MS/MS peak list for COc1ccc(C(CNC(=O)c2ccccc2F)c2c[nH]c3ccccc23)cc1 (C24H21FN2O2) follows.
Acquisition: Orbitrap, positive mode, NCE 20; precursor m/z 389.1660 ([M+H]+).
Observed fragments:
abundant [above 30% of base peak] | 123.0236 [C7H4FO+] 272.1081 [C16H15FNO2+]
less abundant [5-30%] | 229.1016
